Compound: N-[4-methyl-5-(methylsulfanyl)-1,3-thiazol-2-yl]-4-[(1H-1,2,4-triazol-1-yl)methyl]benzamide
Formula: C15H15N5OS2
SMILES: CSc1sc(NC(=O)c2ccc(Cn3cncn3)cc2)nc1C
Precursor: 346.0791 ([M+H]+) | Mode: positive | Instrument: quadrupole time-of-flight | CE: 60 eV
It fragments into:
77.0399 : 0.098 <C6H5+>
89.0398 : 1.000 <C7H5+>
104.0504 : 0.277 <C7H6N+>
105.0346 : 0.175 <C7H5O+>
111.0016 : 0.032 <C4H3N2S+>
114.0348 : 0.028 <C8H4N+>
116.0504 : 0.058 <C8H6N+>
118.0424 : 0.028
131.0617 : 0.273
132.0453 : 0.027 <C8H6NO+>
141.0455 : 0.065 <C9H5N2+>
142.0295 : 0.027
148.0220 : 0.056
157.0640 : 0.040
158.0721 : 0.099 <C9H8N3+>
186.0669 : 0.111 <C10H8N3O+>
